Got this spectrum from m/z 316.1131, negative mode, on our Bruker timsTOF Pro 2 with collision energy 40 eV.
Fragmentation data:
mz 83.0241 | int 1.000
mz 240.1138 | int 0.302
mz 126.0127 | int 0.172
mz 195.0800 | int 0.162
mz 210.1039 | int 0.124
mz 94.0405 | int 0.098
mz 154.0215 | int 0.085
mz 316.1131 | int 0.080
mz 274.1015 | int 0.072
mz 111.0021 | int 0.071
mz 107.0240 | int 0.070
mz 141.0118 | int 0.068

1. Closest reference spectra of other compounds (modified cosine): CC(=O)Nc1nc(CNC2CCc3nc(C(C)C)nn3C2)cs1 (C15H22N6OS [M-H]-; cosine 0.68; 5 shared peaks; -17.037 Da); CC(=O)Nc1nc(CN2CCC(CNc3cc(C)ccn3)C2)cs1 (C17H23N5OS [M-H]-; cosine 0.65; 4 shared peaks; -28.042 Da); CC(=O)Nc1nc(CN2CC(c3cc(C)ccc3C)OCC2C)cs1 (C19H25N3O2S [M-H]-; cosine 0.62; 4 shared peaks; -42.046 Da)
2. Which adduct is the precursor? [M-H]-
3. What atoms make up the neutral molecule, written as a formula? C16H19N3O2S
4. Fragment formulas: 274.1015 C14H16N3OS-, 154.0215 C6H6N2OS-, 141.0118 C5H5N2OS-, 126.0127 C4H4N3S-, 111.0021 C4H3N2S-
5. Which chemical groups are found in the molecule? amide; secondary amine; benzene ring; thiazole
6. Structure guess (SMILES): CC(=O)Nc1nc(CNC2CCOC2c2ccccc2)cs1
7. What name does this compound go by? N-(4-{[(2-phenyloxolan-3-yl)amino]methyl}-1,3-thiazol-2-yl)acetamide
